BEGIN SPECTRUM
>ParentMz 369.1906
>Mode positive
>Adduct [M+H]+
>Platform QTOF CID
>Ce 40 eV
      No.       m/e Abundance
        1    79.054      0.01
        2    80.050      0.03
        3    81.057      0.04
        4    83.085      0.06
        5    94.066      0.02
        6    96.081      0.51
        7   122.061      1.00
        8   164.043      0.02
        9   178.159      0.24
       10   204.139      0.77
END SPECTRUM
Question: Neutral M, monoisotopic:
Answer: 368.1824
Question: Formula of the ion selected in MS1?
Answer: C18H24F3N4O+
Question: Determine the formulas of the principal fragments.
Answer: 204.139 C13H18NO+; 178.159 C12H20N+; 122.061 C7H8NO+; 96.081 C6H10N+; 83.085 C6H11+
Question: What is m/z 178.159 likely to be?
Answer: C12H20N+
Question: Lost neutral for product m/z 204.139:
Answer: C5H6F3N3
Question: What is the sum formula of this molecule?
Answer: C18H23F3N4O
Question: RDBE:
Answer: 8
Question: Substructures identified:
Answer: amide, pyrazole, trifluoromethyl
Question: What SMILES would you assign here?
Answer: c1(NC(=O)c2cc(C)n(C3CCCCC3)c2C)cnn(CC(F)(F)F)c1
Question: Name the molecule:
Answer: 1-cyclohexyl-2,5-dimethyl-N-[1-(2,2,2-trifluoroethyl)-1H-pyrazol-4-yl]-1H-pyrrole-3-carboxamide
